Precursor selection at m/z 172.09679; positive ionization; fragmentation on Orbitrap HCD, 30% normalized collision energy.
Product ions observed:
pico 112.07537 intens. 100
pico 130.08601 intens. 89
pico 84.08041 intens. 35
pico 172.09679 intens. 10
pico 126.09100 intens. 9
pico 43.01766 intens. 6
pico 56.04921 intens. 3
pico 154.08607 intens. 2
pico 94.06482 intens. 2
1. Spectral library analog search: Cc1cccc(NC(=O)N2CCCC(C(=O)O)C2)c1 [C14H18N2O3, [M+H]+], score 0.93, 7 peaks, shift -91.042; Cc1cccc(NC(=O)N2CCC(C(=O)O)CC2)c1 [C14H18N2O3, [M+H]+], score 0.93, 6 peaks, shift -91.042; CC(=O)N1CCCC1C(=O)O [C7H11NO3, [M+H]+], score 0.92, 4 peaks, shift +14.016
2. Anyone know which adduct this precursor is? [M+H]+
3. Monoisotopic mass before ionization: 171.0895
4. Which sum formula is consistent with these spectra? C8H13NO3
5. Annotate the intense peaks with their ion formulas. 130.08601 C6H12NO2+, 112.07537 C6H10NO+, 84.08041 C5H10N+
6. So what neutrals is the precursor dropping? C2H2O (ketene) to 130.08601
7. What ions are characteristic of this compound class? 84.08041 = tetrahydropyridinium (piperidine type)
8. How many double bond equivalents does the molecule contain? 3
9. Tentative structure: CC(=O)N1CCC(C(=O)O)CC1
